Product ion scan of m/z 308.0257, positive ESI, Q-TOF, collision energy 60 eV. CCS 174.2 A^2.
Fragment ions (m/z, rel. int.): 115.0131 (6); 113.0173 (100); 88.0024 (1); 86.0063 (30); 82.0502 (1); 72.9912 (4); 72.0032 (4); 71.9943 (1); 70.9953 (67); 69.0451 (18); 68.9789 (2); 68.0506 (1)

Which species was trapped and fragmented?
[M+H]+
Elemental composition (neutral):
C13H10ClN3O2S
Candidate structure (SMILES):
CC(=O)Nc1nc(COc2ccc(C#N)c(Cl)c2)cs1
